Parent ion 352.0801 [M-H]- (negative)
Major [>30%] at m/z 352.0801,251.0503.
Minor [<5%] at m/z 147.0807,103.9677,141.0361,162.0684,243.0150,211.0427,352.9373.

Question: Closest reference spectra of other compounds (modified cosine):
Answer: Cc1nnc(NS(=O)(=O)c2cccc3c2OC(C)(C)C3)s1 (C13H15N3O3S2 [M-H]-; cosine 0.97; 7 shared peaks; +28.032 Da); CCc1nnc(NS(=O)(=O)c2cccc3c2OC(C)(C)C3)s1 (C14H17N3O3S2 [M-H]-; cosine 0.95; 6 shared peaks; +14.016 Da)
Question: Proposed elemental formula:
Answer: C15H19N3O3S2
Question: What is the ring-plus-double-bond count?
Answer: 8
Question: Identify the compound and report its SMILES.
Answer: CC(C)c1nnc(NS(=O)(=O)c2cccc3c2OC(C)(C)C3)s1
Question: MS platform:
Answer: Bruker timsTOF Pro 2
Question: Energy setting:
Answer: 20/40/60 eV combined
Question: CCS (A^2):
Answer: 179.6
